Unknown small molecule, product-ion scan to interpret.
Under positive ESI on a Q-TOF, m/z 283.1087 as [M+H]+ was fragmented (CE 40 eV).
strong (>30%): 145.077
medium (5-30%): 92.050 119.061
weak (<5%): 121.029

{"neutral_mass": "282.1004", "precursor_ion": "C16H15N2O3+", "fragments": "145.077 C9H9N2+; 119.061 C7H7N2+", "formula": "C16H14N2O3", "rdbe": "11", "groups": "ester, phenol, benzene ring, pyridine, imidazole", "smiles": "Cc1cccn2cc(COC(=O)c3cccc(O)c3)nc12"}
